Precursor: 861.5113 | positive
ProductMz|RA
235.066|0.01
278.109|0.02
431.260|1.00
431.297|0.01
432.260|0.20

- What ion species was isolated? [2M+H]+
- Neutral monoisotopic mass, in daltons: 430.2515
- Provide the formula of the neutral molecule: C22H34N6OS
- Proposed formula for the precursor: C44H69N12O2S2+
- Groups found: amide; tertiary amine; thioether; piperidine; pyrimidine
- Structure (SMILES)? n1c(SC)nc2nc(C)c(CC(=O)NCCN3CCC4(CCCCC4)CC3)c(C)n12
- Instrument: Bruker timsTOF Pro 2
- Collision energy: 20/40/60 eV combined
- CCS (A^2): 287.5
